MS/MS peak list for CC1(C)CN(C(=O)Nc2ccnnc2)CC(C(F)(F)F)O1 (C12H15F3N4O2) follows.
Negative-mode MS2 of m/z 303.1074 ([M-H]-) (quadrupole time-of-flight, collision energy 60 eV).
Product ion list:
- 68.9949 <25>
- 69.0336 <5>
- 78.9994 <4>
- 84.0245 <31>
- 94.0401 <100>
- 104.0497 <3>
- 110.0607 <2>
- 112.0759 <15>
- 124.0556 <8>
- 146.0372 <3>
Collision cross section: 166.0
